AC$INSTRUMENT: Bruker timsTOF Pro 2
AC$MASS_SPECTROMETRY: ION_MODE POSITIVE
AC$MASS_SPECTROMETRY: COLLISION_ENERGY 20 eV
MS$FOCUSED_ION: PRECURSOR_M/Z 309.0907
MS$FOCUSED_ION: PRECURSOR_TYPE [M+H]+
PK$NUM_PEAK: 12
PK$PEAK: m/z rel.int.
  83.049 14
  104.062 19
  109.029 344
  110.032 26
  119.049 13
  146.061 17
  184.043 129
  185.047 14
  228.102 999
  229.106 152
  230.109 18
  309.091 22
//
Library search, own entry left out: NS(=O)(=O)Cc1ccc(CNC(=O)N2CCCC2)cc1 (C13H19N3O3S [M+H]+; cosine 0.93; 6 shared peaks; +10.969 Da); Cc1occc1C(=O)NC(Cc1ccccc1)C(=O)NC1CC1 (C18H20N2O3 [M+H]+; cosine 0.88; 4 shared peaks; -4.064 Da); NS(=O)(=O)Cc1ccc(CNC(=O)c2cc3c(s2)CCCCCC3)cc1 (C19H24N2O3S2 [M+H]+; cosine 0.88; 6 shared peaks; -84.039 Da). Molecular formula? C14H16N2O4S. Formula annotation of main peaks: 228.102 C14H14NO2+, 184.043 C8H10NO2S+, 109.029 C6H5O2+. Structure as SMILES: O=S(N)(=O)Cc1ccc(CNC(=O)c2ccoc2C)cc1.
